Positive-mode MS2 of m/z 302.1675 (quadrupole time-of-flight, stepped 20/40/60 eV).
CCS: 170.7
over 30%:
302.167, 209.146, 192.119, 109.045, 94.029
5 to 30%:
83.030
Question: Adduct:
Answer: [M+H]+
Question: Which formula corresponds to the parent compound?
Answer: C17H20FN3O
Question: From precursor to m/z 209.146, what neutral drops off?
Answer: C5H3NO
Question: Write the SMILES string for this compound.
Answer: Fc1ccc(CN2CCC(NC(=O)c3cc[nH]c3)CC2)cc1
Question: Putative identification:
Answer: N-{1-[(4-fluorophenyl)methyl]piperidin-4-yl}-1H-pyrrole-3-carboxamide
